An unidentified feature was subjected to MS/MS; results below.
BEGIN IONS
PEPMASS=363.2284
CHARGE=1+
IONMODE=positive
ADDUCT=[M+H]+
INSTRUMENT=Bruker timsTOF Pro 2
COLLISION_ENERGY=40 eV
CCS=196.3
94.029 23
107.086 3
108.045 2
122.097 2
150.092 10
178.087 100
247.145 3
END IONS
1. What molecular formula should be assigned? C20H30N2O4
2. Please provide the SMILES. O1CCC(C)(O)C(C2CCCN2C(=O)c2cc(O)nc(CC(C)C)c2)C1
3. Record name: 4-[2-(4-hydroxy-4-methyloxan-3-yl)pyrrolidine-1-carbonyl]-6-(2-methylpropyl)pyridin-2-ol
